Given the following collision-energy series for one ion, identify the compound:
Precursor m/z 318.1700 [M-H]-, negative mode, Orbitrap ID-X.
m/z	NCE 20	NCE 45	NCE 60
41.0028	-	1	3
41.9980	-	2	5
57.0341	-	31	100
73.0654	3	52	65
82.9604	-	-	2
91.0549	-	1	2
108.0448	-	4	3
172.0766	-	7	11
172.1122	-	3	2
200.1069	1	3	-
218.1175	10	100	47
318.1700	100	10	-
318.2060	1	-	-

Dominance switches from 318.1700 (C18H24NO4-) to 57.0341 (C3H5O-) across the collision energy range.
1. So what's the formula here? C18H25NO4
2. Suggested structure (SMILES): CC(C)(C)OC(=O)N1CCC(Cc2ccccc2)(C(=O)O)CC1
